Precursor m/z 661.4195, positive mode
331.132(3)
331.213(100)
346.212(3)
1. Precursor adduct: [2M+H]+
2. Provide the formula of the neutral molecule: C18H26N4O2
3. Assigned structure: CCCN1CCN(C(=O)c2ccc3c(c2)NC(=O)CCN3C)CC1
4. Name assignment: 5-methyl-8-(4-propylpiperazine-1-carbonyl)-2,3,4,5-tetrahydro-1H-1,5-benzodiazepin-2-one
5. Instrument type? Bruker timsTOF Pro 2
6. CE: 20 eV
7. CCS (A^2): 251.9
